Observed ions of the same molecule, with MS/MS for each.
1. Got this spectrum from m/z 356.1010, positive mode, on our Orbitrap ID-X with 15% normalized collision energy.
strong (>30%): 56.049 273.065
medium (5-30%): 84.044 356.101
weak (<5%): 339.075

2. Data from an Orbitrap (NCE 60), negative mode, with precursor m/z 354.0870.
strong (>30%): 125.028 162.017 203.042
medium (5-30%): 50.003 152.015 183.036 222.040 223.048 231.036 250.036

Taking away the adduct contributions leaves 355.0937 from 356.1010 as [M+H]+, 355.0943 from 354.0870 as [M-H]-.
- What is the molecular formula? C16H13F4N3O2
- Annotate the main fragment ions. from the [M-H]- precursor, 250.036 C12H5F3N2O-, 223.048 C11H6F3N2-, 183.036 C11H4FN2-, 162.017 C6H3F3NO-, 125.028 C6H4FNO-
- In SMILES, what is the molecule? NC1(C(=O)Nc2ccc(Oc3ccc(C(F)(F)F)cn3)c(F)c2)CC1
